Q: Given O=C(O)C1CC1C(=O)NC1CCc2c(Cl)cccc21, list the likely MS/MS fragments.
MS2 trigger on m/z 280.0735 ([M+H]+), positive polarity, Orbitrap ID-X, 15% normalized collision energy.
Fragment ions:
(130.0497,999),(151.0308,692),(112.0392,639),(280.0733,137),(113.0232,110)
